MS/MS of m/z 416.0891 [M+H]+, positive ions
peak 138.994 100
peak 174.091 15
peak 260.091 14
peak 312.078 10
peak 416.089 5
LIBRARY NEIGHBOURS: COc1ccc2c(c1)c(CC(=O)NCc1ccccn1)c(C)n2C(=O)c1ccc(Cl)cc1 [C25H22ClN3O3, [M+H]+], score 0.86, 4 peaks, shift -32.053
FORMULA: C21H18ClNO6
CLASS: Indoles and derivatives / Benzoylindoles
GROUPS: carboxylic acid, ester, methoxy, benzene ring, indole, aryl chloride
SMILES: COc1ccc2c(c1)c(CC(=O)OCC(=O)O)c(C)n2C(=O)c1ccc(Cl)cc1
NAME: acemetacin
INSTRUMENT: Orbitrap ID-X
COLLISION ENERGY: NCE 15
